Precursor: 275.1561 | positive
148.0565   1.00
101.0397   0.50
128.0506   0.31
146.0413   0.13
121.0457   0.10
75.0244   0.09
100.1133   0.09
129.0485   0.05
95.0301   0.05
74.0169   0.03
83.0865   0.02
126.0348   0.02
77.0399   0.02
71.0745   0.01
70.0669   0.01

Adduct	[M+H]+
Neutral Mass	274.1481
Formula	C16H19FN2O
Fragments	148.0565 C9H7FN+; 146.0413 C9H5FN+; 100.1133 C6H14N+
Groups	amide; benzene ring; indole; aryl fluoride
Smiles	CC(C)C1(NC(=O)Cc2c[nH]c3cc(F)ccc23)CC1
Name	2-(6-fluoro-1H-indol-3-yl)-N-[1-(propan-2-yl)cyclopropyl]acetamide
Instrument	Bruker timsTOF Pro 2
Collision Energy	60 eV
Ccs	163.8
